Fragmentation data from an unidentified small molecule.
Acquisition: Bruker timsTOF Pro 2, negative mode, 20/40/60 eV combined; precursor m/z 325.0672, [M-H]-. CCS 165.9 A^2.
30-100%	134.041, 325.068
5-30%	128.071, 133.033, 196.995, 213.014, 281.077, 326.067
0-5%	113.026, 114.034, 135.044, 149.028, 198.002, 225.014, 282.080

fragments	281.077 C13H14FN2O2S-, 225.014 C9H6FN2O2S-, 213.014 C8H6FN2O2S-, 196.995 C8H4FNO2S-, 134.041 C8H5FN-, 133.033 C5H9O2S-, 128.071 C6H10NO2-, 114.034 C8H4N-
neutral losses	CO2 (carbon dioxide) to 281.077
formula	C14H15FN2O4S
rdbe	8
groups	carboxylic acid; sulfonamide; benzene ring; indole; pyrrolidine; aryl fluoride
smiles	CC1(C(=O)O)CCN(S(=O)(=O)c2c[nH]c3cccc(F)c23)C1
